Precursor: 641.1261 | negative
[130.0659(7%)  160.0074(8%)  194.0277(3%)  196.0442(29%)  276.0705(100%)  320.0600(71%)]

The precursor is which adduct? [2M-H]-. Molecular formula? C15H15NO5S. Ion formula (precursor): C30H29N2O10S2-. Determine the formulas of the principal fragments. 320.0600 C15H14NO5S-; 276.0705 C14H14NO3S-; 196.0442 C9H10NO2S-; 194.0277 C9H8NO2S-; 160.0074 C5H6NO3S-; 130.0659 C9H8N-. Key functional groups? carboxylic acid, sulfonamide, benzene ring, furan. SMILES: Cc1oc(C(=O)O)cc1S(=O)(=O)NC1CCc2ccccc21. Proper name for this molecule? 4-[(2,3-dihydro-1H-inden-1-yl)sulfamoyl]-5-methylfuran-2-carboxylic acid. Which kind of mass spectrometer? Bruker timsTOF Pro 2. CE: 20/40/60 eV combined. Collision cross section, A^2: 250.0.
